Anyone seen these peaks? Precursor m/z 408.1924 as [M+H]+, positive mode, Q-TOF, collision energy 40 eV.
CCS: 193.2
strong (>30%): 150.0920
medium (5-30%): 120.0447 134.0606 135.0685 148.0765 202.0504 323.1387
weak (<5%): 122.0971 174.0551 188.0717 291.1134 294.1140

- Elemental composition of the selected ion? C23H26N3O4+
- Anyone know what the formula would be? C23H25N3O4
- double_bond_equivalents: 13
- Present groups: amide, lactam, methoxy, benzene ring
- Identity: N-[3-(cyclopropylcarbamoyl)phenyl]-1-(2-methoxy-5-methylphenyl)-5-oxopyrrolidine-3-carboxamide
- SMILES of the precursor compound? C1C(C(=O)Nc2cccc(C(=O)NC3CC3)c2)CC(=O)N1c1cc(C)ccc1OC
